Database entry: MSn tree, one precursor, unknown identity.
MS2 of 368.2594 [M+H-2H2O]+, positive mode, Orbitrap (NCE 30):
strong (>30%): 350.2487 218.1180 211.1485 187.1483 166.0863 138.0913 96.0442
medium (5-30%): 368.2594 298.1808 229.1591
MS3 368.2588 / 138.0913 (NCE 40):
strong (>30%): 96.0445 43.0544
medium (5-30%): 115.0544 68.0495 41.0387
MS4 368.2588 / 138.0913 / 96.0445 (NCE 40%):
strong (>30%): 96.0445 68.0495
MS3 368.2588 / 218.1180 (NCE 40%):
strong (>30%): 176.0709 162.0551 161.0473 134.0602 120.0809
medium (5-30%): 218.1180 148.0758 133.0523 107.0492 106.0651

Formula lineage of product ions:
C24H34NO2+, minus C11H18 gives C13H16NO2+
FORMULA	C24H37NO4
CLASS	Organoheterocyclic compounds > Isoindoles and derivatives > Isoindolines
SMILES	COC1CC(=O)C23C(=O)NC(CC(C)C)C2C(C)C(C)=CC3C=C(C)CCC1O
